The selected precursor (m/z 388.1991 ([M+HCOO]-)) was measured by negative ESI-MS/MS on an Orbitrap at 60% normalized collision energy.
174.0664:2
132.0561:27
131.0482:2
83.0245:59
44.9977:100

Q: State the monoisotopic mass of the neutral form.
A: 343.2008
Q: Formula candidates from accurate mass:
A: C18H25N5O2 (+0.2 ppm), C18H33NOS2 (+1.6 ppm), C13H25F4N5O (+4.0 ppm); 15 CHNOPSFCl formulas within 5 ppm
Q: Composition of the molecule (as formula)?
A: C18H25N5O2
Q: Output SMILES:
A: Cc1nc(-c2cccc(NC(=O)NCCC3CCN(C)CC3)c2)no1
